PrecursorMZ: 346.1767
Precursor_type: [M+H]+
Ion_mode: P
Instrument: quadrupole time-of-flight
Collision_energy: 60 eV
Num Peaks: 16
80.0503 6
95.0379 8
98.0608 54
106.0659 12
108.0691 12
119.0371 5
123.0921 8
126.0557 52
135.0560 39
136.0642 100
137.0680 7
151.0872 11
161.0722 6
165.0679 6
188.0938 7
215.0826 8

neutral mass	345.1689
precursor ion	C18H24N3O4+
fragments	136.0642 C7H8N2O+; 135.0560 C7H7N2O+; 126.0557 C6H8NO2+; 106.0659 C7H8N+; 98.0608 C5H8NO+
formula	C18H23N3O4
rdbe	9
groups	amide, lactam, benzene ring
smiles	C1CC(CC(=O)Nc2ccc3c(c2)N(C)C(=O)C(C)(C)CO3)C(=O)N1
